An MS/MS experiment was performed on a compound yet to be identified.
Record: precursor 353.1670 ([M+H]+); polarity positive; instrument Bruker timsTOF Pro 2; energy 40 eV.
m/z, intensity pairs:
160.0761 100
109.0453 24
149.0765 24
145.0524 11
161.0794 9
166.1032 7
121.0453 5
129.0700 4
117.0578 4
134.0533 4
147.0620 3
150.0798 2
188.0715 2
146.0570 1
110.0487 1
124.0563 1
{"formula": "C21H21FN2O2", "smiles": "COc1ccc2[nH]cc(CC(=O)NCC3(c4ccccc4F)CC3)c2c1"}
